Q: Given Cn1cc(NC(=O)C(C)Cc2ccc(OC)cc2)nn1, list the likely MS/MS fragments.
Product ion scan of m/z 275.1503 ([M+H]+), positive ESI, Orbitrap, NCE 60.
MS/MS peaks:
+ (≤ 5 %):
70.0523, 95.0488
++ (5–30 %):
91.0539, 99.0662
+++ (> 30 %):
121.0645
